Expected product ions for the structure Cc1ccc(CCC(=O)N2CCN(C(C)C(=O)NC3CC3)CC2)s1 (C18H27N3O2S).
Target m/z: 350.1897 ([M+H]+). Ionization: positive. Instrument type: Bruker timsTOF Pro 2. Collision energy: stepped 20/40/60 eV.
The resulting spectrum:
- 30-100%: 111.0266,113.1077,265.1377,350.1907
- 5-30%: 70.0655,84.0811,198.1607,267.1357
- 0-5%: 77.0390,84.0684,98.0841,113.0232,196.0796,222.0951
